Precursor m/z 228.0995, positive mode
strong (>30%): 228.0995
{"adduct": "[M+Na]+", "formula": "C12H15NO2", "instrument": "Orbitrap ID-X", "collision_energy": "NCE 20%"}
